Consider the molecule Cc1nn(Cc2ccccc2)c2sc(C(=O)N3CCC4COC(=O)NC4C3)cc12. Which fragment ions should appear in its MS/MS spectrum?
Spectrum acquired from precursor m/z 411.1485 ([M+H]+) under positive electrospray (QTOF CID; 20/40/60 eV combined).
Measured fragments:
big peaks, 30-100%:
411.1500, 91.0549
mid-size peaks, 5-30%:
255.0594, 183.0775
small peaks, 0-5%:
165.0129, 139.0877, 96.0813
